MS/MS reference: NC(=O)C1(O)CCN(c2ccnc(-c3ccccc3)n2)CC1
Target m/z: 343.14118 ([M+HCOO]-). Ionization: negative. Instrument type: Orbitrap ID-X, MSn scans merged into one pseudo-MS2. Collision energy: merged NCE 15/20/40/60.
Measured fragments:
297.13574;0.93
279.12506;0.03
261.11444;0.03
170.07233;1.00
69.03443;0.32
67.03013;0.02
44.99774;0.26
41.99832;0.08
41.00309;0.04
